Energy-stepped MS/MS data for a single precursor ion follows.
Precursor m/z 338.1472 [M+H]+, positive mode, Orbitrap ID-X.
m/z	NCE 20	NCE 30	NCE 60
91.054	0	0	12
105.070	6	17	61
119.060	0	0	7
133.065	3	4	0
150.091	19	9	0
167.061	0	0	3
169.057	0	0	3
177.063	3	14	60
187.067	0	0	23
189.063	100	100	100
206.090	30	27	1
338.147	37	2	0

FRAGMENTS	206.090 C8H11F3N3+; 189.063 C8H8F3N2+; 177.063 C7H8F3N2+; 150.091 C9H12NO+; 105.070 C8H9+; 91.054 C7H7+
FORMULA	C17H18F3N3O
SMILES	Cc1cc(C(F)(F)F)nc(CCNC(=O)CCc2ccccc2)n1
